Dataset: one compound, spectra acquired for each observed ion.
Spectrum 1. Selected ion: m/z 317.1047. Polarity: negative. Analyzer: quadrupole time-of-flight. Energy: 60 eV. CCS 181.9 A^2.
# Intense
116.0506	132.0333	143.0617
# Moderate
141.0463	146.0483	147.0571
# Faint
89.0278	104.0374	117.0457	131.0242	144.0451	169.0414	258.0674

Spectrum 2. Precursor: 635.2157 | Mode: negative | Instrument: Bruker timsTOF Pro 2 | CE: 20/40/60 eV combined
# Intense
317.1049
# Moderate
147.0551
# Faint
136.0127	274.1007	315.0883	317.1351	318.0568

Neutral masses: 318.1120 from 317.1047 as [M-H]-, 318.1115 from 635.2157 as [2M-H]-.
formula: C18H14N4O2
fragments: from the [M-H]- precursor, 147.0571 C8H7N2O-, 146.0483 C8H6N2O-, 143.0617 C9H7N2-, 141.0463 C9H5N2-, 132.0333 C7H4N2O-
smiles: c1(NC(=O)c2ccc3[nH]c(=O)n(C)c3c2)cnc2ccccc2c1
